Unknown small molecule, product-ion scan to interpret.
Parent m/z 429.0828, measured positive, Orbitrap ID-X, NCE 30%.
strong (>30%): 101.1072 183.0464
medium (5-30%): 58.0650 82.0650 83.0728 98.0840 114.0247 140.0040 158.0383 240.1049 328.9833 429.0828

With [M+H]+ as the ion type, we get M = 429.0828 - 1.0073 = 428.0755.
5 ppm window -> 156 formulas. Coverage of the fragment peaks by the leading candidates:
C20H14F2N4O3S +0.1 ppm, 100%
C17H19Cl2FN6S +0.5 ppm, 100%
C13H14FN8O6P -0.6 ppm, 100%
C14H16N6O8S +1.1 ppm, 100%
C17H21ClN4O3S2 +2.7 ppm, 100%
On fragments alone C17H21ClN4O3S2 and C14H16N6O8S are a draw. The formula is C17H21ClN4O3S2 (+2.7 ppm, RDBE 9).
Can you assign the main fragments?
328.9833 C12H10ClN2O3S2+, loss of C5H12N2
114.0247 C4H6N2S+, loss of C13H16ClN2O3S
101.1072 C5H13N2+, loss of C12H9ClN2O3S2
98.0840 C5H10N2+, loss of C12H12ClN2O3S2
83.0728 C5H9N+, loss of C12H13ClN3O3S2
82.0650 C5H8N+, loss of C12H14ClN3O3S2
58.0650 C3H8N+, loss of C14H14ClN3O3S2
Interpreted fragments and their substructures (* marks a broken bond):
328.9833 *C(=O)Cc1csc(NS(=O)(=O)c2cccc(Cl)c2C)n1
114.0247 *Cc1csc(N*)n1
101.1072 *N1CCN(C)CC1
98.0840 *N1CCN(C)CC1
Which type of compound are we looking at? Benzene and substituted derivatives / Benzenesulfonamides
So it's Cc1c(Cl)cccc1S(=O)(=O)Nc1nc(CC(=O)N2CCN(C)CC2)cs1, which fits C17H21ClN4O3S2.
